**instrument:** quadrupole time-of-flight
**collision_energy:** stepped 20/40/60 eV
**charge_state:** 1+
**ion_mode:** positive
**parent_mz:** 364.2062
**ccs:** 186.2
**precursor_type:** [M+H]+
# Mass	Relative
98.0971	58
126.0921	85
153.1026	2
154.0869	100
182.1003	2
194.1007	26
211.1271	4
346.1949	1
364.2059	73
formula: C19H29N3O2S
fragments: 154.0869 C8H12NO2+, 126.0921 C7H12NO+, 98.0971 C6H12N+
groups: amide; lactam; thiazole
smiles: C(Cc1nc(C2CCCCC2)cs1)NC(=O)CN1CCCCCC1=O
